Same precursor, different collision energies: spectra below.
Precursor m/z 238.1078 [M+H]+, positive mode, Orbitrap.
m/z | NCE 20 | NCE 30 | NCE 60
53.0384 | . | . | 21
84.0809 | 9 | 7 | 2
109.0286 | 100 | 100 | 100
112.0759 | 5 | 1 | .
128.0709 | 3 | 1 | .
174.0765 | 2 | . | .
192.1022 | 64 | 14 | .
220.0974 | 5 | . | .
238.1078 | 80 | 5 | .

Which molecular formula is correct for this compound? C12H15NO4. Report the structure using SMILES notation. Cc1ccc(C(=O)N2CCC(C)(C(=O)O)C2)o1.
